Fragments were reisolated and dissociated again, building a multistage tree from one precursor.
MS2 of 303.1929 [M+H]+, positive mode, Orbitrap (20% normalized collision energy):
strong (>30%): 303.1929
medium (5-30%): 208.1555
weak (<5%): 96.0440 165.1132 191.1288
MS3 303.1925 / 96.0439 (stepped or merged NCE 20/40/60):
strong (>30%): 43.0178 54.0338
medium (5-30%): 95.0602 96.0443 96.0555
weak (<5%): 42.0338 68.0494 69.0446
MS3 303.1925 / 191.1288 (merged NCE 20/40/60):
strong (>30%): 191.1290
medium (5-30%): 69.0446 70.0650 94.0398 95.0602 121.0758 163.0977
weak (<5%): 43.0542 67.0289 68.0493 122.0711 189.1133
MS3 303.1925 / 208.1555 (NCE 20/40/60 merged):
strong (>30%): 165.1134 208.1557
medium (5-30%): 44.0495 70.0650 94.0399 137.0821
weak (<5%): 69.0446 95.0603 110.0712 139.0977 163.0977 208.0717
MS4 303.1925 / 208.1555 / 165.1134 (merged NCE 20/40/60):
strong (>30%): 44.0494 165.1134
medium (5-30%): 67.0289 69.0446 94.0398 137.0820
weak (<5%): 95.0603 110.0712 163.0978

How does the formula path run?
C15H23N6O+, minus C10H17N5 gives C5H6NO+
C15H23N6O+, minus C5H8N2O gives C10H15N4+
C15H23N6O+, minus C5H5NO gives C10H18N5+, minus C2H5N gives C8H13N4+
FORMULA	C15H22N6O
SMILES	CCNc1nccc(N2CCN(Cc3cnoc3C)CC2)n1
NAME	N-ethyl-4-{4-[(5-methyl-1,2-oxazol-4-yl)methyl]piperazin-1-yl}pyrimidin-2-amine
